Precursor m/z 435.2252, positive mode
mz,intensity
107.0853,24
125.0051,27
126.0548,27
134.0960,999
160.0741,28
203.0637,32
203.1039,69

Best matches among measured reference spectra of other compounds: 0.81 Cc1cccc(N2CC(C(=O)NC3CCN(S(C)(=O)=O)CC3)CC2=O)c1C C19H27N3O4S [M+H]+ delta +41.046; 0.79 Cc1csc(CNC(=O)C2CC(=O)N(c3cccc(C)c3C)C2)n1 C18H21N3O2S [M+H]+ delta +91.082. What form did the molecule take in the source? [M+H]+. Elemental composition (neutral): C22H26N8O2. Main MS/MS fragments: 203.1039 C9H11N6+; 134.0960 C9H12N+. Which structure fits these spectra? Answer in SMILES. Cc1ccc(N2CC(C(=O)N3CCN(c4ncnc5c4nnn5C)CC3)CC2=O)cc1C. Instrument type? Orbitrap ID-X. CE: 60% (normalized).
